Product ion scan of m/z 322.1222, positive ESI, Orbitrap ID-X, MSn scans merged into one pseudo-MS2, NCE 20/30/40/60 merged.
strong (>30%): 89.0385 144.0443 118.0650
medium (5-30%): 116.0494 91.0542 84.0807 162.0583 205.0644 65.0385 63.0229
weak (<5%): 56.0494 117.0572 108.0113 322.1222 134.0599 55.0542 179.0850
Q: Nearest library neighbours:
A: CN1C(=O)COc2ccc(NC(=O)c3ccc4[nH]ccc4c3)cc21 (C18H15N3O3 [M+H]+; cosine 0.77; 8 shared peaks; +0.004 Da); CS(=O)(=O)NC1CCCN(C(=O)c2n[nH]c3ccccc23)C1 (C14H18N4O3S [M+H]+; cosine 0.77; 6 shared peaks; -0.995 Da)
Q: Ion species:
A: [M+H]+
Q: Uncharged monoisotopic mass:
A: 321.1147
Q: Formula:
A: C15H19N3O3S
Q: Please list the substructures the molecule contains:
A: amide, sulfonamide, benzene ring, indole, piperidine
Q: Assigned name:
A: N-(1-methanesulfonylpiperidin-3-yl)-1H-indole-2-carboxamide
Q: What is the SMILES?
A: CS(=O)(=O)N1CCCC(NC(=O)c2cc3ccccc3[nH]2)C1
